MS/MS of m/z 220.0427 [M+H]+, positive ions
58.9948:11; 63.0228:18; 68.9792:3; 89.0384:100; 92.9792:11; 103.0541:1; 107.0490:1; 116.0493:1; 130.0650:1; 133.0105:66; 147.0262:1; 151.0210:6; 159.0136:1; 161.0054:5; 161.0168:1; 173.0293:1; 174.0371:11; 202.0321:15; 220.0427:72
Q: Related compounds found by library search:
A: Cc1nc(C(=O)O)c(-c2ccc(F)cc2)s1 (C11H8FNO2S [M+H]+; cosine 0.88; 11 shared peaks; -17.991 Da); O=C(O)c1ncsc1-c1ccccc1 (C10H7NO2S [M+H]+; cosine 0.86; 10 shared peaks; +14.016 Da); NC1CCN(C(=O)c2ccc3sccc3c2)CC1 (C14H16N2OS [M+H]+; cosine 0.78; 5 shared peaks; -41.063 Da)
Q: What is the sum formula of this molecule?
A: C11H9NO2S
Q: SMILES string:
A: Cc1nc(C(=O)O)c(-c2ccccc2)s1
Q: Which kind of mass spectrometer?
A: Orbitrap ID-X, MSn scans merged into one pseudo-MS2
Q: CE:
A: merged NCE 20/40/45/60
